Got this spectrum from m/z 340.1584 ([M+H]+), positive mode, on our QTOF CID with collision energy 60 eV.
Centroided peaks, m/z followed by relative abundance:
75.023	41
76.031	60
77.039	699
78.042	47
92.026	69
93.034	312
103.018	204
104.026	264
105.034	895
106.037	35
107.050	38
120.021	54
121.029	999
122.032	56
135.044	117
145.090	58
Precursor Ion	C17H26NO4S+
Fragments	105.034 C7H5O+, 93.034 C6H5O+, 77.039 C6H5+
Formula	C17H25NO4S
Rdbe	6
Name	1-[4-(2-methoxyethanesulfonyl)benzoyl]-2-(propan-2-yl)pyrrolidine
Smiles	COCCS(=O)(=O)c1ccc(C(=O)N2CCCC2C(C)C)cc1
